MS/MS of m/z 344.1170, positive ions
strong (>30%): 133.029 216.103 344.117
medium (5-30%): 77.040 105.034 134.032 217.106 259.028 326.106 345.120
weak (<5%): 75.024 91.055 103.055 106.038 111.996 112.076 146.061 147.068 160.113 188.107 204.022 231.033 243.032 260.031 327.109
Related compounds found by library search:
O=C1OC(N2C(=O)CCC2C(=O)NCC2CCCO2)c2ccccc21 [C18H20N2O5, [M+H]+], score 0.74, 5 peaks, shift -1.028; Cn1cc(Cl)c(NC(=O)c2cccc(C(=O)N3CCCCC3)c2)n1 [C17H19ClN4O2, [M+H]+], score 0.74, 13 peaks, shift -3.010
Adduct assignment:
[M+H]+
What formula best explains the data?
C18H18ClN3O2
Top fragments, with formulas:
326.106 C18H17ClN3O+, 259.028 C13H8ClN2O2+, 216.103 C13H14NO2+, 146.061 C9H8NO+, 133.029 C8H5O2+, 111.996 C5H3ClN+, 105.034 C7H5O+, 77.040 C6H5+
2D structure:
O=C(Nc1ncccc1Cl)c1cccc(C(=O)N2CCCCC2)c1
Proposed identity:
N-(3-chloropyridin-2-yl)-3-(piperidine-1-carbonyl)benzamide
MS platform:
Bruker timsTOF Pro 2
CE:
stepped 20/40/60 eV
Collision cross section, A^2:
186.2
